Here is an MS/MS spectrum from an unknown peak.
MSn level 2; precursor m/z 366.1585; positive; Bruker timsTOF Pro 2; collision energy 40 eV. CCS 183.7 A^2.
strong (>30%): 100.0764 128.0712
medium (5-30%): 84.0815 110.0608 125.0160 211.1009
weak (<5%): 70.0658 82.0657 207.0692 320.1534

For [M+H]+ the neutral molecule weighs 366.1585 - 1.0073 = 365.1512.
Accurate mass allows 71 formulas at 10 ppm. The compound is C18H24ClN3O3 (+1.7 ppm, 8 rings plus double bonds).
Given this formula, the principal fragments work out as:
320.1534 C17H23ClN3O+, loss of formic acid (or H2O + CO) (CH2O2)
211.1009 C11H16ClN2+, loss of C7H9NO3
128.0712 C6H10NO2+, loss of C12H15ClN2O
125.0160 C7H6Cl+, loss of C11H19N3O3; chlorobenzyl
110.0608 C6H8NO+, loss of C12H17ClN2O2
100.0764 C5H10NO+, loss of C13H15ClN2O2
84.0815 C5H10N+, loss of C13H15ClN2O3
Cleaved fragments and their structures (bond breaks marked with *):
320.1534 *C1CCCN1CC(=O)N1CCN(Cc2cccc(Cl)c2)CC1
211.1009 *N1CCN(Cc2cccc(Cl)c2)CC1
128.0712 *CN1CCCC1C(=O)O
125.0160 *Cc1cccc(Cl)c1
Taken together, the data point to O=C(O)C1CCCN1CC(=O)N1CCN(Cc2cccc(Cl)c2)CC1 (C18H24ClN3O3).
